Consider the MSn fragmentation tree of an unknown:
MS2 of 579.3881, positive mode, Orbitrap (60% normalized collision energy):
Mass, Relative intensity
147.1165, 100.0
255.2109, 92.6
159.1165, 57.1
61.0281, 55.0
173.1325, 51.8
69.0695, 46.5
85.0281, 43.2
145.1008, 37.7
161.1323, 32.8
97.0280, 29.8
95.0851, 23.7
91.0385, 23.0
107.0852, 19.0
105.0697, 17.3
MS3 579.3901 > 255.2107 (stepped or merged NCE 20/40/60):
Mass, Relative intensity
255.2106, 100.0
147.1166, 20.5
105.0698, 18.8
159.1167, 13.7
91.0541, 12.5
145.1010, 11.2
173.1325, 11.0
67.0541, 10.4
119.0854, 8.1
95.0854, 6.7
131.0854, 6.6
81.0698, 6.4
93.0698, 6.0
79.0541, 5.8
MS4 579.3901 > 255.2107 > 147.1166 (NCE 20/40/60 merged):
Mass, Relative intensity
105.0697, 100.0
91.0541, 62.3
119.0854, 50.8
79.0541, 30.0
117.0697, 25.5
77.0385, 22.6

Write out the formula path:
C33H55O8+ -(C14H28O8)-> C19H27+ -(C8H12)-> C11H15+
{"adduct": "[M+H]+", "formula": "C33H54O8", "np_class": "Terpenoids; Steroids", "smiles": "CC1CCC2(OC1)OC1CC3C4CCC5CC(OC6OC(CO)C(O)C(O)C6O)CCC5(C)C4CCC3(C)C1C2C", "name": "TIMOSAPONIN A1"}
